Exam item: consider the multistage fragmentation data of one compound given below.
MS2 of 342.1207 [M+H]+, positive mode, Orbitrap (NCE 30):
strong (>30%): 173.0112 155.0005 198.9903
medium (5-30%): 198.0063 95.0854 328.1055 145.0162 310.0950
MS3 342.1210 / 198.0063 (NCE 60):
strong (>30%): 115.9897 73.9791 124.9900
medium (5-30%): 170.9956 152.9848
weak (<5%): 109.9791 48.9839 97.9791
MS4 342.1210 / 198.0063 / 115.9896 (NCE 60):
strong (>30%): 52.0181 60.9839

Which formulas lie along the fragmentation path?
C15H21ClN3O4+, minus C8H16O2 gives C7H5ClN3O2+
FORMULA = C15H20ClN3O4
SMILES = COC(=O)c1ncc(NC(=O)NCC2CCCC(C)O2)cc1Cl
